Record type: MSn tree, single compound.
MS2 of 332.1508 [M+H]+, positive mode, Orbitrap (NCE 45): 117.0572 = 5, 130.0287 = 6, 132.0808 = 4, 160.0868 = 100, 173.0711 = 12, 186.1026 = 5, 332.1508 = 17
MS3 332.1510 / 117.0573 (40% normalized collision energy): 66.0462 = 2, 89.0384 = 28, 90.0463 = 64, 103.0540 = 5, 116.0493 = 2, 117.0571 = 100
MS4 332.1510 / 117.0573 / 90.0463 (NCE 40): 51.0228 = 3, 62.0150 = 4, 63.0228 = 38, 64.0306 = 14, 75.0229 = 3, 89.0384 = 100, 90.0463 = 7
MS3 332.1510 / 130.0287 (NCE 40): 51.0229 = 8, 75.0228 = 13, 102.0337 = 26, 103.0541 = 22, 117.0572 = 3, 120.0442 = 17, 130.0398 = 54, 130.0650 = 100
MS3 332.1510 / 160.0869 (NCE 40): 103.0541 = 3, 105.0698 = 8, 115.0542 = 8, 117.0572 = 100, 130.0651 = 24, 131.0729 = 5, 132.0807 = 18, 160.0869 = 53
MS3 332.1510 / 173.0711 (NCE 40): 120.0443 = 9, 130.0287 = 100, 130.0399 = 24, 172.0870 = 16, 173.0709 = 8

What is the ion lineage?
C19H18N5O+, minus C11H11N4O gives C8H7N+, minus CHN gives C7H6+
C19H18N5O+, minus C11H14N4 gives C8H4NO+
C19H18N5O+, minus C10H8N2O gives C9H10N3+
C19H18N5O+, minus C9H9N3 gives C10H9N2O+
formula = C19H17N5O
smiles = Cc1cc(-c2ccncc2)nn1CCNC(=O)c1cccc(C#N)c1
